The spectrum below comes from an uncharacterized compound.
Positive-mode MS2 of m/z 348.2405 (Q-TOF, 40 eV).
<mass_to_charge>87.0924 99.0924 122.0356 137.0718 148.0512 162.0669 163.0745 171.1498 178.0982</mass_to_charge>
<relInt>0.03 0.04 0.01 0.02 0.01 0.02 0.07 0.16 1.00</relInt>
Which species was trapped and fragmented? [M+H]+
Elemental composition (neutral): C18H29N5O2
Proposed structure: CC(C)(C)c1ncc(NC(=O)N2CCN(C3CCOCC3)CC2)cn1
